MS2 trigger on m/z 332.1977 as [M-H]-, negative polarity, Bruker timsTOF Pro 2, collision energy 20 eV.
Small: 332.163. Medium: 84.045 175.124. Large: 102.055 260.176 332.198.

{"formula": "C18H27N3O3", "precursor_ion": "C18H26N3O3-", "fragments": "260.176 C15H22N3O-, 175.124 C11H15N2-, 102.055 C4H8NO2-, 84.045 C4H6NO-", "smiles": "Cc1cccc(N2CCN(CCC(=O)N(C)CCC(=O)O)CC2)c1"}
